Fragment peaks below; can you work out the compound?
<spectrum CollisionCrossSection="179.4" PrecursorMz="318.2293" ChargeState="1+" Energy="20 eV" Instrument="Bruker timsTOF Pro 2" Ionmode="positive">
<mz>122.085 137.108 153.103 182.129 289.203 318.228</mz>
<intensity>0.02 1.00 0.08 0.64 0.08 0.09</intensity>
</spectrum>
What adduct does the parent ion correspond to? [M+H]+. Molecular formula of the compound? C17H27N5O. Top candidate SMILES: Cn1nccc1C1OCCC1CNCc1c[nH]nc1C(C)(C)C.
